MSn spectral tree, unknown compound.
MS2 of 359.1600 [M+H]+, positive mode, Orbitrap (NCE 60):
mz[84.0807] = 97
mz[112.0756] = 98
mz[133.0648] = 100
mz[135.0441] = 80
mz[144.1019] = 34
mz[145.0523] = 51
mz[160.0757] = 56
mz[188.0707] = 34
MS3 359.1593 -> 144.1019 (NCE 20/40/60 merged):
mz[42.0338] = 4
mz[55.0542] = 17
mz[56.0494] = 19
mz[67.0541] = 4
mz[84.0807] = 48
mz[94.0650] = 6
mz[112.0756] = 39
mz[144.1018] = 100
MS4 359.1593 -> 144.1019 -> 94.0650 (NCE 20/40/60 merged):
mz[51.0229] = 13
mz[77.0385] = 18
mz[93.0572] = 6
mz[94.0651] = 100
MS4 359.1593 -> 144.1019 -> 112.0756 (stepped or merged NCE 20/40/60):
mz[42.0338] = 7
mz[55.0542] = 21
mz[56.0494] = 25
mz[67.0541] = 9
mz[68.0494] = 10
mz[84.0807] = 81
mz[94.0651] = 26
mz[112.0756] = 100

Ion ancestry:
C19H23N2O5+ -(C12H9NO3)-> C7H14NO2+ -(CH6O2)-> C6H8N+
C19H23N2O5+ -(C12H9NO3)-> C7H14NO2+ -(CH4O)-> C6H10NO+
Chemical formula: C19H22N2O5. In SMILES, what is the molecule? COC(=O)C1CCN(C(=O)Cc2cc(-c3ccc(OC)cc3)on2)CC1.
